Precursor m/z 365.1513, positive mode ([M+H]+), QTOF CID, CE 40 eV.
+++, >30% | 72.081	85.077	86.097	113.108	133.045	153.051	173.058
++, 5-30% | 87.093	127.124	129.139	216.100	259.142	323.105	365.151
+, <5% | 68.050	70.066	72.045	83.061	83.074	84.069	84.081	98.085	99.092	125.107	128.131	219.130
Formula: C16H23F3N2O2S
Smiles: C1CN(C(C)C)CCN1S(=O)(=O)CCc1ccc(C(F)(F)F)cc1
